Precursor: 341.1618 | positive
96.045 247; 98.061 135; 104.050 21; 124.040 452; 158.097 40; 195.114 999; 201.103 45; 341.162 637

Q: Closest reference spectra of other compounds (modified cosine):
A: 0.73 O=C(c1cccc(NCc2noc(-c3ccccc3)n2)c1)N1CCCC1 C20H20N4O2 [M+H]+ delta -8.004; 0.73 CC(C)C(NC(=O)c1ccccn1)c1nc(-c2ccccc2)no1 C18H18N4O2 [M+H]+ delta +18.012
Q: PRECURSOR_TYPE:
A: [M+H]+
Q: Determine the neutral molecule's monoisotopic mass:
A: 340.1535
Q: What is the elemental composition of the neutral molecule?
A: C18H20N4O3
Q: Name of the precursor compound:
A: 2,4-dimethyl-N-[2-methyl-1-(3-phenyl-1,2,4-oxadiazol-5-yl)propyl]-1,3-oxazole-5-carboxamide
Q: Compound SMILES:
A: Cc1nc(C)c(C(=O)NC(c2nc(-c3ccccc3)no2)C(C)C)o1
Q: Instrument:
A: Bruker timsTOF Pro 2
Q: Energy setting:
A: stepped 20/40/60 eV
Q: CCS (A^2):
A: 194.5
